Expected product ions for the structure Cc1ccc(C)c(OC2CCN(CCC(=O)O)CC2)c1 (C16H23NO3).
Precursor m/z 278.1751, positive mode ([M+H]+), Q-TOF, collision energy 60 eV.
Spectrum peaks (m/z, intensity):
68.0497 7 C4H6N+
70.0651 14 C4H8N+
77.0386 10 C6H5+
79.0547 8 C6H7+
82.0655 11 C5H8N+
84.0443 7 C4H6NO+
84.0808 26 C5H10N+
91.0542 6 C7H7+
96.0809 31 C6H10N+
98.0966 100 C6H12N+
105.0700 16 C8H9+
119.0860 12 C9H11+
